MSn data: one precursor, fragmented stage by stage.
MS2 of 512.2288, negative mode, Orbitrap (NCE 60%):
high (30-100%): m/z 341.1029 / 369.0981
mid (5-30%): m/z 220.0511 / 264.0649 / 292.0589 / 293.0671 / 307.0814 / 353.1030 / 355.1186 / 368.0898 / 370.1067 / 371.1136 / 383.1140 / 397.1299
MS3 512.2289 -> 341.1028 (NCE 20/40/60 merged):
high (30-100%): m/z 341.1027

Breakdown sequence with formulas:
C29H30N5O4- -(C9H17NO2)-> C20H13N4O2-
- By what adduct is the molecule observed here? [M-H]-
- Give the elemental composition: C29H31N5O4
- State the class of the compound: Anilides
- Best-matching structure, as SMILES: c12cc(OC)c(OCCCN3CCOCC3)cc1ncnc2Nc1ccc(NC(=O)c2ccccc2)cc1
